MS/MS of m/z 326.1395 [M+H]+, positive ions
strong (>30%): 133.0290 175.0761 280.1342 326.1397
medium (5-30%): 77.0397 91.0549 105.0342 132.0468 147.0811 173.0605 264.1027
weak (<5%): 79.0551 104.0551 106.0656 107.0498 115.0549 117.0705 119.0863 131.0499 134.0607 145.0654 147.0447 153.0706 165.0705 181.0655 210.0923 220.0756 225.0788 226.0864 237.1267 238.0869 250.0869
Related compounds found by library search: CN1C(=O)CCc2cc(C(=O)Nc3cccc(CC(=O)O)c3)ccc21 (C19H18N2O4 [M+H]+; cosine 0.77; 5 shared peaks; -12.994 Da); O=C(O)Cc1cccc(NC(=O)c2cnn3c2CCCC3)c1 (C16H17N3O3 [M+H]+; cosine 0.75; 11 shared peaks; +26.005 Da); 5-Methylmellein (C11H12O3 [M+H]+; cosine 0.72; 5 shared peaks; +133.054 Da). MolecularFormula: C19H19NO4. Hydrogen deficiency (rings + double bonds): 11. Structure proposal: CC1(C)COc2c(C(=O)Nc3cccc(CC(=O)O)c3)cccc21. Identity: 2-[3-(3,3-dimethyl-2,3-dihydro-1-benzofuran-7-amido)phenyl]acetic acid. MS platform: Bruker timsTOF Pro 2. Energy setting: 20/40/60 eV combined. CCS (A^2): 180.1.
